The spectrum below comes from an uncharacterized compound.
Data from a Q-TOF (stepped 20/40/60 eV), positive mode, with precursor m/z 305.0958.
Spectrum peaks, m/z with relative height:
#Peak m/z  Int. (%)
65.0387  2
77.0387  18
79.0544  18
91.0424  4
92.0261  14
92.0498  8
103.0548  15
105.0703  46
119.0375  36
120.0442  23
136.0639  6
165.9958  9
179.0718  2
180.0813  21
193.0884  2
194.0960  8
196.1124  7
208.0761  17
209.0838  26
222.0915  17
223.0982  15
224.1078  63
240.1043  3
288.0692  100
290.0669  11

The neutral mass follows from [M+H]+ as 305.0958 - 1.0073 = 304.0885 Da.
Mass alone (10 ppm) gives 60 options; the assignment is C15H16N2O3S, error +1.2 ppm, RDBE 9.
Proposed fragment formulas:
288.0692 C15H14NO3S+, loss of ammonia (H3N)
120.0442 C7H6NO+, loss of C8H11NO2S
119.0375 C7H5NO+, loss of C8H12NO2S
105.0703 C8H9+, loss of C7H8N2O3S
77.0387 C6H5+, loss of C9H12N2O3S; phenyl
Product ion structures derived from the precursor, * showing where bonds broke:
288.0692 *C(=O)c1ccccc1NS(=O)(=O)c1cc(C)ccc1C
120.0442 *c1ccccc1C(N)=O
119.0375 *c1ccccc1C(N)=O
105.0703 *c1cc(C)ccc1C
These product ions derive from Cc1ccc(C)c(S(=O)(=O)Nc2ccccc2C(N)=O)c1, molecular formula C15H16N2O3S.
